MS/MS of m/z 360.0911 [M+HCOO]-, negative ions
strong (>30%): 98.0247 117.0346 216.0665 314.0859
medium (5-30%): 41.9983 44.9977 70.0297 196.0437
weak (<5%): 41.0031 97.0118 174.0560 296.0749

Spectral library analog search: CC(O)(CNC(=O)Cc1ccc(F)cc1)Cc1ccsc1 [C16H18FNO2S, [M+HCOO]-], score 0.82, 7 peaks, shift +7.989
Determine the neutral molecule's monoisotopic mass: 315.0929
Which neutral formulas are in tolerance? C17H17NO3S (-0.1 ppm), C10H11F6N5 (+3.3 ppm), C12H17F4NO2S (+4.1 ppm); 25 CHNOPSFCl formulas within 5 ppm
Which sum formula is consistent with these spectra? C17H17NO3S
What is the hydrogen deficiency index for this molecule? 10
Assigned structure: CC(O)(CNC(=O)c1cc2ccccc2o1)Cc1ccsc1
MS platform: Orbitrap ID-X, MSn scans merged into one pseudo-MS2
CE: merged NCE 15/20/40/60
